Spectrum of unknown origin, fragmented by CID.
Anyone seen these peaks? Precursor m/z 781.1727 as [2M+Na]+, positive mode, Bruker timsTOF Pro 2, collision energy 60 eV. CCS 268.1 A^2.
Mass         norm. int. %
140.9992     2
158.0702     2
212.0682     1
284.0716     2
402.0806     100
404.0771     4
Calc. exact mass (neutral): 379.0912. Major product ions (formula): 402.0806 C18H21NNaO4S2+. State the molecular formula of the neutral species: C18H21NO4S2. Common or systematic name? N-(1,1-dioxo-1lambda6-thiolan-3-yl)-2-ethoxy-N-[(thiophen-2-yl)methyl]benzamide. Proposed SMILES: CCOc1ccccc1C(=O)N(Cc1cccs1)C1CCS(=O)(=O)C1.
